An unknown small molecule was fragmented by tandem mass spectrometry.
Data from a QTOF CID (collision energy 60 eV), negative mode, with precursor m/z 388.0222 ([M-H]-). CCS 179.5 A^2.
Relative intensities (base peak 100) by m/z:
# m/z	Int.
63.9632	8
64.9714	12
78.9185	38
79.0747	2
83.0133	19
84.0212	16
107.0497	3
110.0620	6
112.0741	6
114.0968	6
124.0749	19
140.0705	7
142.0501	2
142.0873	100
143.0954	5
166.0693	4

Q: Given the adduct [M-H]-, what is the neutral mass? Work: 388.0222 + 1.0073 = 389.0295 Da.
Allowing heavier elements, C15H20BrNO4S fits at -0.4 ppm (RDBE 6).
Which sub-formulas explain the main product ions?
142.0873 C7H12NO2-, loss of C8H7BrO2S
140.0705 C7H10NO2-, loss of C8H9BrO2S
124.0749 C7H10NO-, loss of C8H9BrO3S
110.0620 C6H8NO-, loss of C9H11BrO3S
84.0212 C4H4O2-, loss of C11H15BrNO2S
83.0133 C4H3O2-, loss of C11H16BrNO2S
78.9185 Br-, loss of C15H19NO4S; bromide
64.9714 HO2S-, loss of C15H18BrNO2
63.9632 O2S-, loss of C15H19BrNO2
Cleavage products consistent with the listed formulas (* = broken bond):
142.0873 *N1CCCC(CC(=O)O)C1
140.0705 *N1CCCC(CC(=O)O)C1
124.0749 *C(=O)CC1CCCN(*)C1
Best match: 2-{1-[2-(2-bromophenyl)ethanesulfonyl]piperidin-3-yl}acetic acid (C15H20BrNO4S), SMILES O=C(O)CC1CCCN(S(=O)(=O)CCc2ccccc2Br)C1
